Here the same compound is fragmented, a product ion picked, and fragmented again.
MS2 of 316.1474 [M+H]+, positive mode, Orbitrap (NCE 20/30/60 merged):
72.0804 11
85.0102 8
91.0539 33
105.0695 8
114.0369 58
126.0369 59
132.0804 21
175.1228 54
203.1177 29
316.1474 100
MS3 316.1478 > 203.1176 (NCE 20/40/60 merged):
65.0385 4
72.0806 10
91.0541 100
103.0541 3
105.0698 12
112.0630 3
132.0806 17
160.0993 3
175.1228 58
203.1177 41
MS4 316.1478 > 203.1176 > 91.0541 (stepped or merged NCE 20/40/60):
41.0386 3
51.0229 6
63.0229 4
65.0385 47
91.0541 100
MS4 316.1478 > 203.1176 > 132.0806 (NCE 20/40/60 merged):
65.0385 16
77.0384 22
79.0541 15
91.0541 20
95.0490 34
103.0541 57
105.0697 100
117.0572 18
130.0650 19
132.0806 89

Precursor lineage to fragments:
C17H22N3OS+ -(C5H7NS)-> C12H15N2O+ -(C5H8N2O)-> C7H7+
C17H22N3OS+ -(C5H7NS)-> C12H15N2O+ -(C3H5NO)-> C9H10N+
formula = C17H21N3OS
smiles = Cc1nc(C)c(CN2CCN(Cc3ccccc3)C(=O)C2)s1
